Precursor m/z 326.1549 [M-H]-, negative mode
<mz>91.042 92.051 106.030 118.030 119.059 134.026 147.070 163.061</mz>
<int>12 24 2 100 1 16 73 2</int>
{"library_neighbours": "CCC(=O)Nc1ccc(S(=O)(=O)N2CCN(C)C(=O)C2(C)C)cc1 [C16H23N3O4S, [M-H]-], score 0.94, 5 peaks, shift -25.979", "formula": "C15H25N3O3S", "smiles": "c1cc(NC(=O)CC)ccc1S(=O)(=O)NCCN(CC)CC", "instrument": "Bruker timsTOF Pro 2", "collision_energy": "60 eV", "ccs": "178.6"}
